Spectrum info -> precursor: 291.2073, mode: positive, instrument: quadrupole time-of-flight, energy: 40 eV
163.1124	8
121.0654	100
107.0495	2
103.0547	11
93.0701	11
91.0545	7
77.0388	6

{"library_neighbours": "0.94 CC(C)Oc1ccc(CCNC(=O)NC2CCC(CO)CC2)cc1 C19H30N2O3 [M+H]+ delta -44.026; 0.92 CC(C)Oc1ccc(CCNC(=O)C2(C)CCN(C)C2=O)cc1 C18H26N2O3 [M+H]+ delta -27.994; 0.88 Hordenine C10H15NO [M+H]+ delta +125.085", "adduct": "[M+H]+", "formula": "C17H26N2O2", "fragments": "121.0654 C8H9O+; 103.0547 C8H7+; 93.0701 C7H9+", "diagnostic_ions": "91.0545 = benzyl/tropylium; 77.0388 = phenyl", "rdbe": "6", "smiles": "CCCOc1cccc(CCNC(=O)NC2CC(C)C2)c1"}
